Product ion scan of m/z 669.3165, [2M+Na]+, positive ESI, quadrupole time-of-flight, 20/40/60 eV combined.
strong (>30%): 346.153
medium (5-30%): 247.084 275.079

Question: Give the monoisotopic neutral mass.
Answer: 323.1634
Question: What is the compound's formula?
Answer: C19H21N3O2
Question: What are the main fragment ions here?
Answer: 346.153 C19H21N3NaO2+; 275.079 C15H12N2NaO2+; 247.084 C14H12N2NaO+
Question: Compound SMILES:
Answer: c1cccc(C(=O)NC(Cc2ccccc2)C(=O)N2CCCC2)n1
Question: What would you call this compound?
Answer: N-[1-oxo-3-phenyl-1-(pyrrolidin-1-yl)propan-2-yl]pyridine-2-carboxamide
